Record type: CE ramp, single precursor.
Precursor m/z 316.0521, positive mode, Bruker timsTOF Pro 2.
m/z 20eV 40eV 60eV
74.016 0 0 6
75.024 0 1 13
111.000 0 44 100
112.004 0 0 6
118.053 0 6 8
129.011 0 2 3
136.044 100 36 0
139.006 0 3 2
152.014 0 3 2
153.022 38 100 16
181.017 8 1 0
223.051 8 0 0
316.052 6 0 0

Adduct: [M+H]+
Fragments: 153.022 C7H6ClN2+, 136.044 C4H10NO2S+, 75.024 C6H3+
Formula: C12H14ClN3O3S
Smiles: CCS(=O)(=O)NC(C)c1nc(-c2cccc(Cl)c2)no1
